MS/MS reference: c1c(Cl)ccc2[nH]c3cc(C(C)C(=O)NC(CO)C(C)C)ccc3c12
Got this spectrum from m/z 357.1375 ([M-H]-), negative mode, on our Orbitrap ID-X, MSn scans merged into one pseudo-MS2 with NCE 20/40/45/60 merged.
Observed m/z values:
s, 30-100%: 226.042 [C14H9ClN-]; 228.057 [C14H11ClN-]; 357.136 [C20H22ClN2O2-]
m, 5-30%: 41.998 [CNO-]; 190.065 [C14H8N-]; 213.034; 216.021; 227.050; 228.021; 242.037 [C14H9ClNO-]; 260.046
